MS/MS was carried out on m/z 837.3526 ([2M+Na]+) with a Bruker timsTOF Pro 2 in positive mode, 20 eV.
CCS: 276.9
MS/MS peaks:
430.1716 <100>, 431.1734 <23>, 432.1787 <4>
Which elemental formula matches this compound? C21H24F3N3O2.
